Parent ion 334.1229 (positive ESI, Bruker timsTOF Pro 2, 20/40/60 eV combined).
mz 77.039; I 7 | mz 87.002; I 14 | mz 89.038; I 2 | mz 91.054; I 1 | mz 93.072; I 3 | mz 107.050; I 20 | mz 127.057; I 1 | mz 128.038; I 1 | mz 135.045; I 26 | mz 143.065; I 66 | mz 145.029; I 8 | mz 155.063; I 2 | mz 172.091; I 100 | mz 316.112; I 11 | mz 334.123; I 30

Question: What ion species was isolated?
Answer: [M+H]+
Question: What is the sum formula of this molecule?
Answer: C16H19N3O3S
Question: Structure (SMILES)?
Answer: CC(C)(C)c1nnc(CNC(=O)Cc2ccc(C(=O)O)cc2)s1
